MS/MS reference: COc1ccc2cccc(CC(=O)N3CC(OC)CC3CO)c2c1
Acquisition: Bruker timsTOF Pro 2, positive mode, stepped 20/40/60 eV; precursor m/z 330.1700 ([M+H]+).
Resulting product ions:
m/z 100.0761(8) | 114.0921(19) | 128.0627(29) | 132.1025(57) | 156.0578(11) | 171.0815(100) | 312.1604(10) | 330.1706(49)
